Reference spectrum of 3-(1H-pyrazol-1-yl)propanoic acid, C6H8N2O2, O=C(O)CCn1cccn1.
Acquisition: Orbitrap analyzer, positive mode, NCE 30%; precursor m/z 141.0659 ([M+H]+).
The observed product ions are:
strong (>30%): 69.044 55.018
medium (5-30%): 123.055 73.028
